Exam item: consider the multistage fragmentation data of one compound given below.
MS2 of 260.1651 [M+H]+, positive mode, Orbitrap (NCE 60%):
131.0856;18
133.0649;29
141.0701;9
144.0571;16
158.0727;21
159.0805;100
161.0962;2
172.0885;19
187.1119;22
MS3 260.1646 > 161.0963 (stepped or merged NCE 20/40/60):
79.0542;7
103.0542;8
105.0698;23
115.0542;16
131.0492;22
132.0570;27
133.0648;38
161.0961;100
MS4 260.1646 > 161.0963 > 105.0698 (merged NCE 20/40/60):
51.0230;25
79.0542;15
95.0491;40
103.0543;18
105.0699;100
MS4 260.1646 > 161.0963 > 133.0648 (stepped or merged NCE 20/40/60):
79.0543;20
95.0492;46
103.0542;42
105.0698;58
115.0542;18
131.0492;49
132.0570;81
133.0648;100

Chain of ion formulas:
C16H22NO2+ -(C5H9NO)-> C11H13O+ -(C3H4O)-> C8H9+
C16H22NO2+ -(C5H9NO)-> C11H13O+ -(C2H4)-> C9H9O+
Proposed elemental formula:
C16H21NO2
What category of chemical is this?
Indanes
Structure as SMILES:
CCC(=O)NCCC1CCc2ccc3c(c21)CCO3
Name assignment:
Ramelteon
